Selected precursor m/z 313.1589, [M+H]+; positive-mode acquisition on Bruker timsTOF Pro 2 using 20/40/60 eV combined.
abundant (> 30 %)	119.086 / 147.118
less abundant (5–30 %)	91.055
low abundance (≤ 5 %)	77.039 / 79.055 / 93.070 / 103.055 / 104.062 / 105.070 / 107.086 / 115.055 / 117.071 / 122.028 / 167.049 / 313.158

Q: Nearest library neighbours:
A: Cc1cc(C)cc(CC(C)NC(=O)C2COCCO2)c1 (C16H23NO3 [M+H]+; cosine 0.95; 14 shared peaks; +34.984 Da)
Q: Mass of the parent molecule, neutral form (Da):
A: 312.1508
Q: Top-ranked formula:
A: C15H24N2O3S
Q: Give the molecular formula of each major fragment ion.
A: 147.118 C11H15+, 122.028 C3H8NO2S+, 119.086 C9H11+, 117.071 C9H9+, 91.055 C7H7+
Q: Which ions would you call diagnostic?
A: 91.055 = benzyl/tropylium
Q: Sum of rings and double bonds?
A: 5
Q: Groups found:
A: amide; sulfonamide; benzene ring
Q: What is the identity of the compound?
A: N-[1-(2,4-dimethylphenyl)propan-2-yl]-2-(N-methylmethanesulfonamido)acetamide
Q: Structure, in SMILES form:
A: Cc1ccc(CC(C)NC(=O)CN(C)S(C)(=O)=O)c(C)c1
